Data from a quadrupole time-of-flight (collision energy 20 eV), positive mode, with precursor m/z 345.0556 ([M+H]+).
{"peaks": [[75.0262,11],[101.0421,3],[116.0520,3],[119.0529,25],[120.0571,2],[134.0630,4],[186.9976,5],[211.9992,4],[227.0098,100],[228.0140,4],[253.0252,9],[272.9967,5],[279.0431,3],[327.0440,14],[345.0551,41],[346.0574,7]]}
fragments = 327.0440 C11H14F3N2O2S2+; 253.0252 C8H8F3N2O2S+; 227.0098 C6H6F3N2O2S+; 119.0529 C5H11OS+; 75.0262 C3H7S+
neutral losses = H2O (water) to 327.0440
formula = C11H15F3N2O3S2
smiles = CSC(CO)C(C)NS(=O)(=O)c1cccnc1C(F)(F)F
